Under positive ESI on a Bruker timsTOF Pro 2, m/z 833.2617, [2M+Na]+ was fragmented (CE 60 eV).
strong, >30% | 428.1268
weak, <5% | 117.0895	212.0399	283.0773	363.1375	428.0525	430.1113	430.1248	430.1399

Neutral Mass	405.1358
Formula	C19H23N3O5S
Rdbe	10
